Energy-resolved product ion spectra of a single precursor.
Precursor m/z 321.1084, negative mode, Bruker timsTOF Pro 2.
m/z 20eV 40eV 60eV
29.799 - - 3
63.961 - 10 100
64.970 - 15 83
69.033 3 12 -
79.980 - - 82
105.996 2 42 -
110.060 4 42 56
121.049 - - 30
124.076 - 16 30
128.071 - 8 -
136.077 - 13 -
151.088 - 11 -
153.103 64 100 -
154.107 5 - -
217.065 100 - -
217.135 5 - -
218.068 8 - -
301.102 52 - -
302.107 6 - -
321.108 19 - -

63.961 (O2S-) becomes the base peak at high energy, while 217.065 (C8H13N2O3S-) holds that role at low energy.
1. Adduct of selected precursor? [M-H]-
2. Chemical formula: C13H20F2N2O3S
3. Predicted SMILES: Cc1noc(C)c1CC(C)NS(=O)(=O)CC1CCC1(F)F
4. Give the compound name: 1-(2,2-difluorocyclobutyl)-N-[1-(3,5-dimethyl-1,2-oxazol-4-yl)propan-2-yl]methanesulfonamide
